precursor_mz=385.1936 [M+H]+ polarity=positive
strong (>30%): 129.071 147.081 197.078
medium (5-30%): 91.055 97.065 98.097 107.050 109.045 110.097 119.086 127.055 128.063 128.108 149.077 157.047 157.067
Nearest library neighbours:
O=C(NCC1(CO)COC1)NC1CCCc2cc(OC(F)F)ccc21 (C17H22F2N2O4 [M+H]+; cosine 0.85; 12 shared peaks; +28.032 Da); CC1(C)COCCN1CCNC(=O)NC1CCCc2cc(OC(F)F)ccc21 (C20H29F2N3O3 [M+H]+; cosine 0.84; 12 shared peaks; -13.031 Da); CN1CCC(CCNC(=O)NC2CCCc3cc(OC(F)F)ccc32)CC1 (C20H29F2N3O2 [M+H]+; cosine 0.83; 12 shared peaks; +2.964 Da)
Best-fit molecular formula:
C19H26F2N2O4
Proposed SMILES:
CN(CC1(O)CCOCC1)C(=O)NC1CCCc2cc(OC(F)F)ccc21
MS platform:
Bruker timsTOF Pro 2
Which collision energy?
60 eV
CCS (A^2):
195.2
